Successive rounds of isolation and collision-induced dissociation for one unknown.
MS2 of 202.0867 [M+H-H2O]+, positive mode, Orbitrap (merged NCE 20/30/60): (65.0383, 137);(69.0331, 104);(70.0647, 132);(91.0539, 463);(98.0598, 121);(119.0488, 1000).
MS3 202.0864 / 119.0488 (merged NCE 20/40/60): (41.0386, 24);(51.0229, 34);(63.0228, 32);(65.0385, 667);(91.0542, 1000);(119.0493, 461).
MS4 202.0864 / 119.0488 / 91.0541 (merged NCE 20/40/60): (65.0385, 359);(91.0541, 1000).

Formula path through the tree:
C12H12NO2+, minus C4H5NO gives C8H7O+, minus CO gives C7H7+
FORMULA: C12H13NO3
SMILES: O=C(O)c1cccc(CN2CCCC2=O)c1
